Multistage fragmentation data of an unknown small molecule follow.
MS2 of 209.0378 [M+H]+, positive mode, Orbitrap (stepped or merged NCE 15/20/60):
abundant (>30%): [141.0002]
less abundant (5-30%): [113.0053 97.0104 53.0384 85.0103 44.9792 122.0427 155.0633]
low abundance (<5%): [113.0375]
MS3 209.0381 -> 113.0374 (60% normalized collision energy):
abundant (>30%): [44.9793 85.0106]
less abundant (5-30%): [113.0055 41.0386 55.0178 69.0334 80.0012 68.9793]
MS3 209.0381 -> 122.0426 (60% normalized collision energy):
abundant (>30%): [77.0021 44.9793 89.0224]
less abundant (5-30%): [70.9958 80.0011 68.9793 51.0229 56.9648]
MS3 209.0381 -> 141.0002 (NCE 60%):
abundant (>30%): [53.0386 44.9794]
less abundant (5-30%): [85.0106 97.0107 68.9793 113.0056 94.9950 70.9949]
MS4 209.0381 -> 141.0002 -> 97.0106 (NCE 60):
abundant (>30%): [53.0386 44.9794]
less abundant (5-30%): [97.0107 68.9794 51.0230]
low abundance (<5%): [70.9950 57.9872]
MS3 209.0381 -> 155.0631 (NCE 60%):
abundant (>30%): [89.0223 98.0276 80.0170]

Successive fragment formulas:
C9H9N2O2S+ -(C3H4N2)-> C6H5O2S+ -(CO2)-> C5H5S+
1. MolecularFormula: C9H8N2O2S
2. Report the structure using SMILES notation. O=C(O)c1ccc(Cn2cccn2)s1
3. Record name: 5-(1H-pyrazol-1-ylmethyl)thiophene-2-carboxylic acid
